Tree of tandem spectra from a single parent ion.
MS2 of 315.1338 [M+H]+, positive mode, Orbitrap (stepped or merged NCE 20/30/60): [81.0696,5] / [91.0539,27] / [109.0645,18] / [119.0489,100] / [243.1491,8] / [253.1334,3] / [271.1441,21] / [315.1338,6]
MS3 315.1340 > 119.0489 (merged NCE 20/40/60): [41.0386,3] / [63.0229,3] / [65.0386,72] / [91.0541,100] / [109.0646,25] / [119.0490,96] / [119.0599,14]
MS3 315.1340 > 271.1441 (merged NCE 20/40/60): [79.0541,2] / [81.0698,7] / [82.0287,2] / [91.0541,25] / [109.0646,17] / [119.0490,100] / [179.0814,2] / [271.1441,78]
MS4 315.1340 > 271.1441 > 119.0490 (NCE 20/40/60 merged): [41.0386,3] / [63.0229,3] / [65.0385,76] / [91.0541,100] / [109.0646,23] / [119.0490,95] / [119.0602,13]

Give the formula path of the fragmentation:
C17H19N2O4+ -(C9H12N2O3)-> C8H7O+
C17H19N2O4+ -(CO2)-> C16H19N2O2+ -(C8H12N2O)-> C8H7O+
Molecular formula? C17H18N2O4
Please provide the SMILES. Cc1ccc(C(=O)N2CCC(c3ocnc3C(=O)O)CC2)cc1
